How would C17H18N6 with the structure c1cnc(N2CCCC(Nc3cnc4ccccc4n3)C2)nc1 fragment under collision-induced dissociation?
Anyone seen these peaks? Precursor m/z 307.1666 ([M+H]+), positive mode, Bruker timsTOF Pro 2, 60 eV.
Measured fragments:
| m/z | rel. int. |
|---|---|
| 170.072 | 45 |
| 162.103 | 184 |
| 147.079 | 33 |
| 146.072 | 39 |
| 143.061 | 29 |
| 134.072 | 999 |
| 133.064 | 56 |
| 129.045 | 61 |
| 120.056 | 105 |
| 108.056 | 453 |
| 107.061 | 59 |
| 106.041 | 117 |
| 102.034 | 36 |
| 96.056 | 57 |
| 81.045 | 67 |
| 79.030 | 292 |
CCS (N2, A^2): 167.8
